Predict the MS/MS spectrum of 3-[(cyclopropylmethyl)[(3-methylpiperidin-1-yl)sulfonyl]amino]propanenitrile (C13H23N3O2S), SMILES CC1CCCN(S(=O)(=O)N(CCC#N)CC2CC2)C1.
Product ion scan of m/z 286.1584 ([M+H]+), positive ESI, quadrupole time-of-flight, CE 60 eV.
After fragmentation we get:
low abundance [below 5%]	79.0542 [C6H7+], 81.0699 [C6H9+], 83.0730 [C5H9N+], 83.0858 [C6H11+], 96.0811 [C6H10N+]
less abundant [5-30%]	69.0701 [C5H9+], 70.0648 [C4H8N+], 82.0649 [C5H8N+], 100.1120 [C6H14N+]
abundant [above 30% of base peak]	84.0809 [C5H10N+], 98.0967 [C6H12N+]
